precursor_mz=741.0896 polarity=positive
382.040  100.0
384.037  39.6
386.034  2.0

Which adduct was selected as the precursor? [2M+Na]+
Proposed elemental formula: C17H14ClN3O2S
Proposed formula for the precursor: C34H28Cl2N6NaO4S2+
Instrument: Bruker timsTOF Pro 2
Collision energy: stepped 20/40/60 eV
CCS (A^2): 289.6
